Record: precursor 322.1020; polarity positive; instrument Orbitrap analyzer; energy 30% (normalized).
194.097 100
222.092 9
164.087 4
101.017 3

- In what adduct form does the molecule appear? [M+H]+
- Theoretical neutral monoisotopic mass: 321.0947
- Which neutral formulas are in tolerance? C15H16FN3O2S (0.0 ppm), C14H18ClF2NO3 (+1.2 ppm), C8H20ClN3O8 (+2.6 ppm), C10H19F4N3S2 (-2.9 ppm), C18H15N3OS (+3.6 ppm); 30 CHNOPSFCl formulas within 5 ppm
- What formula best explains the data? C15H16FN3O2S
- List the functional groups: amide, tertiary amine, benzene ring, morpholine, thiazole, aryl fluoride
- SMILES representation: n1ccsc1NC(=O)CN1CCOC(c2cccc(F)c2)C1
- So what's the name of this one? 2-[2-(3-fluorophenyl)morpholin-4-yl]-N-(1,3-thiazol-2-yl)acetamide
